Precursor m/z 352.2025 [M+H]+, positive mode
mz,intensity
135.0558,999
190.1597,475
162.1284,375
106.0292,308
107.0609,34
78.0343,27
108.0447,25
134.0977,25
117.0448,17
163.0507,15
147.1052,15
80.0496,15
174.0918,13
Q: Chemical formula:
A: C21H25N3O2
Q: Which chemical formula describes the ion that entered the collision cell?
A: C21H26N3O2+
Q: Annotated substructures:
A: amide; benzene ring; pyridine
Q: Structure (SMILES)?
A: CC(C)(C)c1ccc2c(c1)CCCN2C(=O)CNC(=O)c1cccnc1
Q: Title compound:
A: N-[2-(6-tert-butyl-1,2,3,4-tetrahydroquinolin-1-yl)-2-oxoethyl]pyridine-3-carboxamide
Q: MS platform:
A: Bruker timsTOF Pro 2
Q: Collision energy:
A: 40 eV
Q: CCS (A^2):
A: 207.0
